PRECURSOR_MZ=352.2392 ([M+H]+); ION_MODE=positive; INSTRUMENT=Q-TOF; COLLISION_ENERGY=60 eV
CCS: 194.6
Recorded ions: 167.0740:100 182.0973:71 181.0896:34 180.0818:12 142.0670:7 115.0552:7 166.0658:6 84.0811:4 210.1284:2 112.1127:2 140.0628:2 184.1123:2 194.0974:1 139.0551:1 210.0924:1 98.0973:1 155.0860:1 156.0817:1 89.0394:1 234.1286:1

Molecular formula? C22H29N3O. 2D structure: Cc1ccc2nc(C3CC3)cc(C(=O)N(C)CC3(N(C)C)CCC3)c2c1.
